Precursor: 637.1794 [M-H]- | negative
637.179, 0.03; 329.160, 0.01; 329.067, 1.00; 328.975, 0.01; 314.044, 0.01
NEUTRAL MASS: 638.1847
FORMULA: C29H34O16
FRAGMENTS: 329.067 C17H13O7-
RDBE: 13
CLASS: Phenylpropanoids and polyketides / Flavonoids
NP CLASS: Shikimates and Phenylpropanoids > Flavonoids > Flavonols
SMILES: C1(COC2OC(C)C(O)C(O)C2O)OC(Oc2c(-c3ccc(OC)c(O)c3)oc3cc(OC)cc(O)c3c2=O)C(O)C(O)C1O
NAME: Ombuoside
REPORTED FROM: Gynostemma pentaphyllum
INSTRUMENT: Orbitrap ID-X
COLLISION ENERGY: NCE 20
